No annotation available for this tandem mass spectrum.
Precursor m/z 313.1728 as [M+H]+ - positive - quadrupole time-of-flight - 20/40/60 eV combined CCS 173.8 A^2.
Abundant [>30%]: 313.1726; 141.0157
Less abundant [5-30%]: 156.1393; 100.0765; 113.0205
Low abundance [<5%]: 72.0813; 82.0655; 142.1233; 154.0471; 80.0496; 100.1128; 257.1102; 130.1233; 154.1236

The [M+H]+ assignment implies a neutral mass of 313.1728 - 1.0073 = 312.1655 Da.
Got 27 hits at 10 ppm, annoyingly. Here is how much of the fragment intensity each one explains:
C11H28N4O2S2 +0.5 ppm, 95%
C11H20N8O3 -1.0 ppm, 89%
C16H22F2N2O2 +1.9 ppm, 98%
C10H24N4O7 +3.3 ppm, 95%
Final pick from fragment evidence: C16H22F2N2O2, at +1.9 ppm, RDBE 6.
Main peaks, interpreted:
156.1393 C9H18NO+, loss of C7H5F2NO
141.0157 C7H3F2O+, loss of C9H20N2O
113.0205 C6H3F2+, loss of C10H20N2O2
100.0765 C5H10NO+, loss of C11H13F2NO; methylene-morpholinium
So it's CC(C)CN1CCOC(CNC(=O)c2c(F)cccc2F)C1, which fits C16H22F2N2O2.
